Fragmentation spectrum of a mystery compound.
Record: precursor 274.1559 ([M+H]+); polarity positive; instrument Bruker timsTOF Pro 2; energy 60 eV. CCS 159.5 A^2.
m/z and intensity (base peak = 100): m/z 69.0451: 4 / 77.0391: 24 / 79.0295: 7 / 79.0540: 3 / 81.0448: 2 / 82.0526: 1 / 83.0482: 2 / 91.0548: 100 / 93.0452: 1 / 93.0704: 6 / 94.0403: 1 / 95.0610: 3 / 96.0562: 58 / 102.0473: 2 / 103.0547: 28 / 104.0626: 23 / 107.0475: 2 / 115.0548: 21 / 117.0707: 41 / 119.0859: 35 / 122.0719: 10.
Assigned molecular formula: C15H19N3O2
Can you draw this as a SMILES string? C(=O)(Cn1ccc(NC(C)c2ccccc2C)n1)OC
